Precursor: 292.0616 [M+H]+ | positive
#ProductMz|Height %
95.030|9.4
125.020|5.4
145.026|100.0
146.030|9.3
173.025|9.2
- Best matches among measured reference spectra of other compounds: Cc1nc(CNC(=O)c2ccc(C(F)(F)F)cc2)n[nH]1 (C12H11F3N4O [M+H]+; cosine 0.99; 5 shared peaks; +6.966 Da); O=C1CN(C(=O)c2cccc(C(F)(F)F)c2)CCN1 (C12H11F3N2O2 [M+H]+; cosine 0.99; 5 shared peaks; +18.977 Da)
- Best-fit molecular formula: C12H12F3NO2S
- Substructure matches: amide; benzene ring; trifluoromethyl
- Resolved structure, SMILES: O=C(c1ccc(C(F)(F)F)cc1)N1CCS(=O)CC1
- MS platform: Bruker timsTOF Pro 2
- Which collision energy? 60 eV
- CCS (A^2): 161.5
